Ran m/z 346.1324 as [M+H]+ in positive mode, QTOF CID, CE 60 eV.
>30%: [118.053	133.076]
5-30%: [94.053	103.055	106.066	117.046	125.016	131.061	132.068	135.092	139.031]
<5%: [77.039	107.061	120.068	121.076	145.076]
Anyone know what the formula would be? C18H20ClN3O2. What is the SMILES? O=C(CCc1cccc(Cl)c1)NC1(c2ncccn2)CCOCC1.
